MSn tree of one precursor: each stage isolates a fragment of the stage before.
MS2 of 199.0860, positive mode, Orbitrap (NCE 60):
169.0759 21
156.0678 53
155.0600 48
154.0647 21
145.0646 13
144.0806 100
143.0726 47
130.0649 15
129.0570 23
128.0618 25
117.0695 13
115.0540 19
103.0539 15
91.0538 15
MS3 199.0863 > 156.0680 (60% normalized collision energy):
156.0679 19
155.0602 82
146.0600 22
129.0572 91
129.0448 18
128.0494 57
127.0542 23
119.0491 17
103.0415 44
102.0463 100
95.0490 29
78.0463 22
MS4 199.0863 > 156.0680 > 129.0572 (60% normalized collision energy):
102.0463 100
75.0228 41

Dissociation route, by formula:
C12H11N2O+ -(C2H3O)-> C10H8N2+ -(CHN)-> C9H7N+
adduct	[M+H-H2O]+
formula	C12H12N2O2
smiles	Cn1nc(C2CC2C(=O)O)c2ccccc21
